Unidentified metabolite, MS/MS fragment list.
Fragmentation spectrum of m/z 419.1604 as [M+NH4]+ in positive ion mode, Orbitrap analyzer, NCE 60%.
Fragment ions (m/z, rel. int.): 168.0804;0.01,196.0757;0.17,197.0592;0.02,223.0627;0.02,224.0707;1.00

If [M+NH4]+ is correct, the neutral compound is 419.1604 - 18.0338 = 401.1266 Da.
The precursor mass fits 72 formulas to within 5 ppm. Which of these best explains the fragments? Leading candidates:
C24H19NO5 +0.6 ppm, 100%
C17H19N7O3S -1.1 ppm, 100%
C21H20FNO6 -2.2 ppm, 100%
Tied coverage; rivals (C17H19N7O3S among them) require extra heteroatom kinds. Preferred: C24H19NO5, +0.6 ppm, RDBE 16.
Assigned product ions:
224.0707 C14H10NO2+, loss of C10H13NO3
196.0757 C13H10NO+, loss of C11H13NO4
Here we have Oxyphenisatin acetate, C24H19NO5, whose SMILES is CC(=O)Oc1ccc(C2(c3ccc(OC(C)=O)cc3)C(=O)Nc3ccccc32)cc1.
Which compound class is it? Phenol esters
